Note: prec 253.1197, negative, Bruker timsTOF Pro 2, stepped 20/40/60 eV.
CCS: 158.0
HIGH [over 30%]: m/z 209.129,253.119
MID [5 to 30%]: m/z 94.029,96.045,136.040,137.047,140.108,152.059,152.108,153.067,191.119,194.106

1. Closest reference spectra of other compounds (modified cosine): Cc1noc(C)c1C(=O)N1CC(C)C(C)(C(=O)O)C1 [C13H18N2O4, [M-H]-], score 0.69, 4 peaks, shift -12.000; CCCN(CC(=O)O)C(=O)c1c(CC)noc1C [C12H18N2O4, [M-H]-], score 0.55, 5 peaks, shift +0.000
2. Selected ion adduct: [M-H]-
3. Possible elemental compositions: C12H24ClFS (-0.6 ppm), C12H18N2O4 (+1.3 ppm), C9H19FN2O5 (-3.2 ppm), C7H19ClN6O2 (+4.6 ppm), C13H19FN2S (+6.6 ppm); 15 CHNOPSFCl formulas within 10 ppm
4. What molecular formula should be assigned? C12H18N2O4
5. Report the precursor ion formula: C12H17N2O4-
6. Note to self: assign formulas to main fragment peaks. 209.129 C11H17N2O2-; 191.119 C11H15N2O-; 152.059 C7H8N2O2-
7. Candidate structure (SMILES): CCC(C)N(CC(=O)O)C(=O)c1c(C)noc1C
